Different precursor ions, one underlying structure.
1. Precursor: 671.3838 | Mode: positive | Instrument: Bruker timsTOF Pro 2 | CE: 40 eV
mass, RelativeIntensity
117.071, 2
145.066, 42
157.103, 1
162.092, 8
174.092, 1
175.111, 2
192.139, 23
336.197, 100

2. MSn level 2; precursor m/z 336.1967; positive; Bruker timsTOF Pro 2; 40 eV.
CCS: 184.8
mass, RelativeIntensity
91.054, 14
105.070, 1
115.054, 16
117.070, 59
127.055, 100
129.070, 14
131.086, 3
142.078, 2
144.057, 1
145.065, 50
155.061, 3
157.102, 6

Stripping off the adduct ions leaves 335.1883 from 671.3838 as [2M+H]+, 335.1894 from 336.1967 as [M+H]+.
- Molecular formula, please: C22H25NO2
- Determine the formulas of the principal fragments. from the [2M+H]+ precursor, 336.197 C22H26NO2+; 192.139 C12H18NO+; 162.092 C10H12NO+; 145.066 C10H9O+
- Can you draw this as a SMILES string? O=C(NCC1(c2ccccc2)CCOCC1)C1CC1c1ccccc1
